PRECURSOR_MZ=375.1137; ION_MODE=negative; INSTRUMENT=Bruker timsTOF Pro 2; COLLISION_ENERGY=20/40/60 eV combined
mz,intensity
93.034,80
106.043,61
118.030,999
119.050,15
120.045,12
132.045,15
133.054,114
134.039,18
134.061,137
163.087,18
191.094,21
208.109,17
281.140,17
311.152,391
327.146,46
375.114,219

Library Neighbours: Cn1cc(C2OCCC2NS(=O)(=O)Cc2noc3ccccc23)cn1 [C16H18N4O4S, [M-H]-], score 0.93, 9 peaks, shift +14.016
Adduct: [M-H]-
Formula: C17H20N4O4S
Groups: sulfonamide; benzene ring; pyrazole
Smiles: CCn1cc(C2OCCC2NS(=O)(=O)Cc2noc3ccccc23)cn1
